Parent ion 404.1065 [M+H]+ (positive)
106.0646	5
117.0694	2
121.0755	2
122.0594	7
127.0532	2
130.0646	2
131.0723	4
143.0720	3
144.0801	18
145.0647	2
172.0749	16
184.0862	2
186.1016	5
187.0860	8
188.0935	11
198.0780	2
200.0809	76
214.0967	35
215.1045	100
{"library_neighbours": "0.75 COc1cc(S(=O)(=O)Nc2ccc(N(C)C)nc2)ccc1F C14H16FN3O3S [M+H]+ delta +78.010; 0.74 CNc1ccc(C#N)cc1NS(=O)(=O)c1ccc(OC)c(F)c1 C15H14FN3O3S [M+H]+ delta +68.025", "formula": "C19H18FN3O4S", "fragments": "214.0967 C12H12N3O+, 200.0809 C11H10N3O+, 187.0860 C11H11N2O+, 186.1016 C11H12N3+, 106.0646 C7H8N+", "smiles": "COc1ccc(-c2ccc(C)c(NS(=O)(=O)c3ccc(OC)c(F)c3)c2)nn1", "instrument": "Orbitrap ID-X", "collision_energy": "60% (normalized)"}
